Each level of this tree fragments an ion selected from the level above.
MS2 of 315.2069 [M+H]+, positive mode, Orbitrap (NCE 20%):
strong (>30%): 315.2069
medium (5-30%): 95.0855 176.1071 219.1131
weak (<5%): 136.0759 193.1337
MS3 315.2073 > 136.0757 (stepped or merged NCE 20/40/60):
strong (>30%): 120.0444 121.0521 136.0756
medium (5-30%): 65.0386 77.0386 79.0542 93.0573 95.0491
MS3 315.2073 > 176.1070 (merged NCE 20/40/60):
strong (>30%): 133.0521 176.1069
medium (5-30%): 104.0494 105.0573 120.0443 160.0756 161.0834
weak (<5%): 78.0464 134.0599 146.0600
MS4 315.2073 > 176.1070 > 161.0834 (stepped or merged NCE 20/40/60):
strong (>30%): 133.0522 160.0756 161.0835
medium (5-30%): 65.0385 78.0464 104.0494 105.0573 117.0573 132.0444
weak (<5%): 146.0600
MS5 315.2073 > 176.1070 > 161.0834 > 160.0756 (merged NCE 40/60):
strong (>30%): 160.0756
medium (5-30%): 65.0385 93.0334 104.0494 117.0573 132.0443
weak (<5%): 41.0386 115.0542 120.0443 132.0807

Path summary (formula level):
C19H27N2O2+ -(C11H17NO)-> C8H10NO+
C19H27N2O2+ -(C8H13NO)-> C11H14NO+ -(CH3)-> C10H11NO+ -(H)-> C10H10NO+
{"formula": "C19H26N2O2", "smiles": "COc1ccccc1N1CCC(NC(=O)C(C2CC2)C2CC2)C1"}
